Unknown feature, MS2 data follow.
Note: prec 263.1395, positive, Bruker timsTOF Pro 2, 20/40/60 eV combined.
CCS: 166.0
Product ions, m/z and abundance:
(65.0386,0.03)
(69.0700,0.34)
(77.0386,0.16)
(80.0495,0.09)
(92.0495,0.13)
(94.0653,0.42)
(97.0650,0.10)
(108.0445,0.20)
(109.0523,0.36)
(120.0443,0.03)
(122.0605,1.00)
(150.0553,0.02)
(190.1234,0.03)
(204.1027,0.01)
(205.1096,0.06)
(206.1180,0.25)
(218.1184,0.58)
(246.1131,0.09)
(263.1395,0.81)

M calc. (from [M+H]+): 263.1395 - 1.0073 = 262.1322 Da
Filtering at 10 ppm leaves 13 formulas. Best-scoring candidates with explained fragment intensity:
C7H18N8OS -0.8 ppm, 97%
C14H18N2O3 +1.8 ppm, 100%
C9H19ClN6O +5.1 ppm, 61%
C8H19N6O2P +5.8 ppm, 84%
C7H15FN8O2 +7.7 ppm, 82%
Note: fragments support C14H18N2O3 best. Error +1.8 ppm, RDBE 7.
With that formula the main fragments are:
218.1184 C13H16NO2+, loss of formamide (or NH3 + CO) (CH3NO)
206.1180 C12H16NO2+, loss of C2H3NO
122.0605 C7H8NO+, loss of C7H11NO2
109.0523 C6H7NO+, loss of C8H12NO2
108.0445 C6H6NO+, loss of C8H13NO2
94.0653 C6H8N+, loss of C8H11NO3
69.0700 C5H9+, loss of C9H10N2O3
Conclusion: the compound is NC(=O)COc1ccc(NC(=O)C2CCCC2)cc1, formula C14H18N2O3.
